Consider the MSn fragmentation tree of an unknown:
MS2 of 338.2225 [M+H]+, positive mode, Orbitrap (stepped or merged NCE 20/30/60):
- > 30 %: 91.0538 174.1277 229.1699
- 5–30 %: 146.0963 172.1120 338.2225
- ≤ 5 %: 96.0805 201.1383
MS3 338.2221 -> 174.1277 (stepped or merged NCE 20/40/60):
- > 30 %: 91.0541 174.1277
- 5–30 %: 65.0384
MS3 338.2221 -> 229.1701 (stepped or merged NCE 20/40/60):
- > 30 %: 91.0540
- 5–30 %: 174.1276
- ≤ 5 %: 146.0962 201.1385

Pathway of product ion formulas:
C21H28N3O+ -(C9H12N2O)-> C12H16N+
C21H28N3O+ -(C6H7NO)-> C15H21N2+
So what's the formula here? C21H27N3O. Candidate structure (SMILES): Cc1cc(OC2CN(C3CCN(Cc4ccccc4)CC3)C2)ccn1.
